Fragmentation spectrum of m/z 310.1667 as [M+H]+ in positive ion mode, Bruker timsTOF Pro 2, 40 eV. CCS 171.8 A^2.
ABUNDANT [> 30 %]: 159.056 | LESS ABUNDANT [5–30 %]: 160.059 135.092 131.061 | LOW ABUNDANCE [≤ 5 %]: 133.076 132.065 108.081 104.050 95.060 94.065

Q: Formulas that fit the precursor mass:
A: C17H19N5O (+1.5 ppm), C16H24ClN3O (-4.4 ppm), C11H24ClN5O3 (+8.6 ppm); 21 CHNOPSFCl formulas within 10 ppm
Q: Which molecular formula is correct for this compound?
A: C17H19N5O
Q: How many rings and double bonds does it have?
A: 11
Q: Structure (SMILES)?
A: Cc1cccc2nc(C(=O)N3CCCC3c3cnn(C)c3)cn12
